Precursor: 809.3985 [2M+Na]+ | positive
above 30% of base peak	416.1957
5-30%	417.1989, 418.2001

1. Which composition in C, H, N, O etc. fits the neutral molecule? C23H27N3O3
2. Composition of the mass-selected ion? C46H54N6NaO6+
3. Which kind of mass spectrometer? Bruker timsTOF Pro 2
4. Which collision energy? 60 eV
5. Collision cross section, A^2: 279.6
